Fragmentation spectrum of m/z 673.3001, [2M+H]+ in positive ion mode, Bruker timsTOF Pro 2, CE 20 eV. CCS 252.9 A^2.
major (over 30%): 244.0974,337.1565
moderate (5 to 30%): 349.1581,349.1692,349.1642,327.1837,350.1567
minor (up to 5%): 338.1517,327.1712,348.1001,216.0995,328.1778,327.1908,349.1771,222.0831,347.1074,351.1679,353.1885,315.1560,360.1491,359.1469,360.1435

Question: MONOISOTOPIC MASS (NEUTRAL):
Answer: 336.1474
Question: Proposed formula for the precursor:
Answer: C40H41N4O6+
Question: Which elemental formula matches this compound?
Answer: C20H20N2O3
Question: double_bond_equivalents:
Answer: 12
Question: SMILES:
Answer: c1cc(C(=O)N2CCCC2C(=O)Nc2ccccc2)cc2c1OCC2
